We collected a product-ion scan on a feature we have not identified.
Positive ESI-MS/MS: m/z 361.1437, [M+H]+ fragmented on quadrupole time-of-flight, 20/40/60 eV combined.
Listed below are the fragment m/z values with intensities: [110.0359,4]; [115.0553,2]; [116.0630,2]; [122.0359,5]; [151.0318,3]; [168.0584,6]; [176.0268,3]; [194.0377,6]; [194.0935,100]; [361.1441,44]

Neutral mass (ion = [M+H]+): 361.1437 - 1.0073 = 360.1364 Da.
Considering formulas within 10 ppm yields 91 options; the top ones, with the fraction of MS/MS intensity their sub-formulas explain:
C23H20O4 +0.7 ppm, 97%
C16H20N6O2S -1.2 ppm, 97%
C11H21ClN10S +1.2 ppm, 100%
C18H21ClN4O2 +3.1 ppm, 100%
C17H21N4O3P +3.6 ppm, 100%
While C18H21ClN4O2 and C11H21ClN10S explain an equal share of the peaks, the assignment goes to C18H21ClN4O2 (+3.1 ppm, RDBE 10).
Which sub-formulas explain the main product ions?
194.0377 C10H9ClNO+, loss of C8H13N3O
176.0268 C10H7ClN+, loss of C8H15N3O2
168.0584 C9H11ClN+, loss of C9H11N3O2
151.0318 C9H8Cl+, loss of C9H14N4O2
The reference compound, O=C(Nc1ccnn1CC1CCOC1)N1CCc2c(Cl)cccc2C1, has the formula C18H21ClN4O2.
Mirror-image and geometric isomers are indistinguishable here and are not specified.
